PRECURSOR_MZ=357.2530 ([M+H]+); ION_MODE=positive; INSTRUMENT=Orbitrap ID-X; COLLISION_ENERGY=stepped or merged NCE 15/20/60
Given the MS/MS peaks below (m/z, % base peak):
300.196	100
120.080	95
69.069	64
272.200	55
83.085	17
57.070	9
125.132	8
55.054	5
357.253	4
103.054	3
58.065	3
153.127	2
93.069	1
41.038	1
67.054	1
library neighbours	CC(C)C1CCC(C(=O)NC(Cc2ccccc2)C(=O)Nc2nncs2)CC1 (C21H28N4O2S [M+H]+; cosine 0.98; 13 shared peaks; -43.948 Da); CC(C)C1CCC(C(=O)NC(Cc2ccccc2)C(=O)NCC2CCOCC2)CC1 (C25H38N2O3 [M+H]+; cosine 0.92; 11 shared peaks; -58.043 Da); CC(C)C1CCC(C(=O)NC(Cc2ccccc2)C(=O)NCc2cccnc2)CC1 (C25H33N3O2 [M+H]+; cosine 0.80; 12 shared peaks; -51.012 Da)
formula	C22H32N2O2
smiles	C(=O)(NC(Cc1ccccc1)C(=O)NC1CC1)C1CCC(C(C)C)CC1
